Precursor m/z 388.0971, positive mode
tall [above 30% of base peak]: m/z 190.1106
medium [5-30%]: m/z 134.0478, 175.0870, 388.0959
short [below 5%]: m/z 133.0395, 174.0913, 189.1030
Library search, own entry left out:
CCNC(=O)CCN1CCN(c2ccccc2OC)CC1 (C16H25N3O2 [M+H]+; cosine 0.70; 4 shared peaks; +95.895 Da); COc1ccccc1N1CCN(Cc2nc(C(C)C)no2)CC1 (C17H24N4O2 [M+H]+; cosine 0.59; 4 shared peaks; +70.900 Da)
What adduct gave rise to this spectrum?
[M+H]+
What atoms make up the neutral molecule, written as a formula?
C18H17N3O5S
Composition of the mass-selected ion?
C18H18N3O5S+
Key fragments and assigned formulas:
190.1106 C11H14N2O+, 175.0870 C10H11N2O+, 134.0478 C7H6N2O+
Product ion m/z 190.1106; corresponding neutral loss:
C7H4NO4S
How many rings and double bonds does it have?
12
Predicted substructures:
aniline nitrogen; sulfonamide; benzene ring
Connectivity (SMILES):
CC(C)(C)c1nc2cc(NS(=O)(=O)c3ccc4[nH]c(=O)oc4c3)ccc2o1
MS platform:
Bruker timsTOF Pro 2
CE:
40 eV
Collision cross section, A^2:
199.0
